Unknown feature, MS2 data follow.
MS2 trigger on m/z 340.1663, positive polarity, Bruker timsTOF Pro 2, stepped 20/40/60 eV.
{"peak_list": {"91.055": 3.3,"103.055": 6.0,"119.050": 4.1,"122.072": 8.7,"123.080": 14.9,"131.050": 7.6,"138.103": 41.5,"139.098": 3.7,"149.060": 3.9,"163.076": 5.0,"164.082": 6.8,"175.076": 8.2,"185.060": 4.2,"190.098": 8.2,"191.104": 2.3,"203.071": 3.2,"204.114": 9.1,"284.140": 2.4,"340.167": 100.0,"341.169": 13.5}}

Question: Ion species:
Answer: [M+H]+
Question: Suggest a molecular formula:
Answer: C19H21N3O3
Question: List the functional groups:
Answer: amide, benzene ring, pyrimidine
Question: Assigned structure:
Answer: c1(C(C)C)ncc(NC(=O)C2CC2c2ccc3c(c2)OCCO3)cn1
Question: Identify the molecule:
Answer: 2-(2,3-dihydro-1,4-benzodioxin-6-yl)-N-[2-(propan-2-yl)pyrimidin-5-yl]cyclopropane-1-carboxamide
